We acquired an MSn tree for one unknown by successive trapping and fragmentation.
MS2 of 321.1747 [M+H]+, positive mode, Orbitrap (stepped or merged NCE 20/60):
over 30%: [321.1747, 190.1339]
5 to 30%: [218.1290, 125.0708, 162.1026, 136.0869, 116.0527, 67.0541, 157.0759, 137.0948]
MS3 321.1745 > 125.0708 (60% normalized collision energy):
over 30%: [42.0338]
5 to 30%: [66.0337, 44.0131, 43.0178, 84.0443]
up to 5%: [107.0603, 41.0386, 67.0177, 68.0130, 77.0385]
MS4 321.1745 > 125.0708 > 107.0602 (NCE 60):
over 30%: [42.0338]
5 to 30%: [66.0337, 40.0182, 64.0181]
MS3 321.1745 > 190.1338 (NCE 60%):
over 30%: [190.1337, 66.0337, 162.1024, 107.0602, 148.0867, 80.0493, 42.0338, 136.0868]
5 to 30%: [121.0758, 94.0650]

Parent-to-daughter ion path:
C16H25N4OS+ -(C10H16N2S)-> C6H9N2O+ -(H2O)-> C6H7N2+
C16H25N4OS+ -(C5H9NOS)-> C11H16N3+
Formula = C16H24N4OS
Smiles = Cc1cc(N2CCCC(C(=O)N3CCSCC3)C2)nc(C)n1
